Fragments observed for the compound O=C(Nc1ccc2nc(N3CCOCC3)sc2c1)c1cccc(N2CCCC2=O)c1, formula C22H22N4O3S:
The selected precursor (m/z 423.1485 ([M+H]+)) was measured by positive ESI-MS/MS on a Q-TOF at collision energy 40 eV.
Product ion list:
<mass>160.0763 162.0917 188.0712 234.0702 379.1227 405.1374 423.1496</mass>
<h>18.3 8.8 100.0 3.5 4.9 4.5 53.4</h>
<assignment>"C10H10NO+" "C10H12NO+" "C11H10NO2+" "C11H12N3OS+" "C20H19N4O2S+" "C22H21N4O2S+" "C22H23N4O3S+"</assignment>
CCS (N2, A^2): 214.1
